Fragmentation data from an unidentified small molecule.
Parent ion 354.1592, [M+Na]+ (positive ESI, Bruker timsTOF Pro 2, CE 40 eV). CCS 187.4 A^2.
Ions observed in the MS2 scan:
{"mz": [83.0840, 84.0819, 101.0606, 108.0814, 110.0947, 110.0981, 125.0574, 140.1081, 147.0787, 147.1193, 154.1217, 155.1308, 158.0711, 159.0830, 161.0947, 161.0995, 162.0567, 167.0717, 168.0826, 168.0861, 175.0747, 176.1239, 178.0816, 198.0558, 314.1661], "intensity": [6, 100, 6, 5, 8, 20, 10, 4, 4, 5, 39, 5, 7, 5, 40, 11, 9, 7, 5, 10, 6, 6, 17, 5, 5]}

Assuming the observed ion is [M+Na]+, M is 354.1592 - 22.9892 = 331.1700 Da.
Formula: C18H22FN3O2, +1.1 ppm, RDBE 9 (one of 35 candidates at 10 ppm).
So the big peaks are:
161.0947 C9H14NaO+, loss of C9H8FN3O
155.1308 C9H17NO+, loss of C9H5FN2NaO
147.0787 C8H12NaO+, loss of C10H10FN3O
140.1081 C8H14NO+, loss of C10H8FN2NaO
110.0981 C7H12N+, loss of C11H10FN2NaO2
110.0947 C5H13NNa+, loss of C13H9FN2O2
84.0819 C5H10N+, loss of C13H12FN2NaO2
Portions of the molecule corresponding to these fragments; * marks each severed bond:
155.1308 *CN(CC1CCOC1)C1CC1
140.1081 *N(CC1CCOC1)C1CC1
84.0819 *CN(C*)C1CC1
The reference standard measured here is N-{[3-(3-fluoro-4-methylphenyl)-1,2,4-oxadiazol-5-yl]methyl}-N-[(oxolan-3-yl)methyl]cyclopropanamine, C18H22FN3O2, Cc1ccc(-c2noc(CN(CC3CCOC3)C3CC3)n2)cc1F.
